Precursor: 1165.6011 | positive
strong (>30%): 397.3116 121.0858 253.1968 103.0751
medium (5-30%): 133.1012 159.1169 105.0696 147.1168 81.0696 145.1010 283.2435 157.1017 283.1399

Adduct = [M+H]+
Formula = C56H92O25
Fragments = 397.3116 C27H41O2+; 147.1168 C11H15+; 133.1012 C10H13+; 121.0858 C5H13O3+; 105.0696 C8H9+
Smiles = CC1CCC2(OC1)OC1CC3C4CC=C5CC(OCCC(COC6OC(CO)C(OC7OC(CO)C(O)C(O)C7O)C(O)C6O)COC6OC(CO)C(OC7OC(CO)C(O)C(O)C7O)C(O)C6O)CCC5(C)C4CCC3(C)C1C2C
Name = Glyco-diosgenin
Instrument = Orbitrap ID-X
Collision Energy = NCE 15/20/60 merged
